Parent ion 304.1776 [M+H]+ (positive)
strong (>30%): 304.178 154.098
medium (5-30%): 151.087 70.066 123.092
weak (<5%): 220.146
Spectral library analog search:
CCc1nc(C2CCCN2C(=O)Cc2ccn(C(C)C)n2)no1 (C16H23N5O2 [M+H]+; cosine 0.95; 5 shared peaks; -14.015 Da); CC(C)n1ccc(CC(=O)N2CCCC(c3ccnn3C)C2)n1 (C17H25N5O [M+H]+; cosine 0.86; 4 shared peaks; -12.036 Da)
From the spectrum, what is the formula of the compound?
C15H21N5O2
Proposed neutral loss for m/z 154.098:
C8H10N2O
What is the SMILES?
Cc1nc(C2CCCN2C(=O)Cc2ccn(C(C)C)n2)no1
Can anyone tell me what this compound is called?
1-[2-(5-methyl-1,2,4-oxadiazol-3-yl)pyrrolidin-1-yl]-2-[1-(propan-2-yl)-1H-pyrazol-3-yl]ethan-1-one
Instrument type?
Bruker timsTOF Pro 2
Collision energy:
20 eV
CCS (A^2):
173.9
